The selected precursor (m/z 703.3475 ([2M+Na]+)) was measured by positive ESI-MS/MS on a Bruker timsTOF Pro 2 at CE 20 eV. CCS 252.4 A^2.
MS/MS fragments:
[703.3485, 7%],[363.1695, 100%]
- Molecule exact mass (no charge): 340.1787
- Give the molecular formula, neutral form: C20H24N2O3
